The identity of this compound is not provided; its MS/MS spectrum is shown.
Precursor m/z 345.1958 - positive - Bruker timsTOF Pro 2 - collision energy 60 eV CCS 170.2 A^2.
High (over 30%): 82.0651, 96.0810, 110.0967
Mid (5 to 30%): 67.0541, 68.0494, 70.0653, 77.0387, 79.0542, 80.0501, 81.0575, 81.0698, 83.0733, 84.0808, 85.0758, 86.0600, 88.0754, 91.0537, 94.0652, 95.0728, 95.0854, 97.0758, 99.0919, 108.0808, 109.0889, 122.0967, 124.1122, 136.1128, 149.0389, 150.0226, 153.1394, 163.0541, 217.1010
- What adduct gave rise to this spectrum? [M+H]+
- Monoisotopic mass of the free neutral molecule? 344.1882
- Parent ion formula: C15H29N4O3S+
- Which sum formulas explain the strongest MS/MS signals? 153.1394 C9H17N2+; 136.1128 C9H14N+; 110.0967 C7H12N+; 96.0810 C6H10N+; 94.0652 C6H8N+; 86.0600 C4H8NO+; 84.0808 C5H10N+; 82.0651 C5H8N+
- List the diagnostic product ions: 84.0808 = tetrahydropyridinium (piperidine type)
- Determine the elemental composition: C15H28N4O3S
- Connectivity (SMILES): C12CCN(C)CC1CCCN2S(=O)(=O)N(CCC#N)CCOC
